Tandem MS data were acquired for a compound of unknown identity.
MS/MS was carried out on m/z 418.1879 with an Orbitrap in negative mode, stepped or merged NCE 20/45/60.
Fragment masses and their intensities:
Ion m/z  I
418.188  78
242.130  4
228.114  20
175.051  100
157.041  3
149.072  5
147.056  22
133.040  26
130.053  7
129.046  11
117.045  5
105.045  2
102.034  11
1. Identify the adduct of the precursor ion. [M-H]-
2. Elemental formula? C23H25N5O3
3. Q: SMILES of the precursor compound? CC(=O)Nc1ccc(NC(=O)Cn2nc(C(=O)N3CCCCC3)c3ccccc32)cc1
4. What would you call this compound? N-(4-ACETAMIDOPHENYL)-2-[3-(PIPERIDINE-1-CARBONYL)-1H-INDAZOL-1-YL]ACETAMIDE
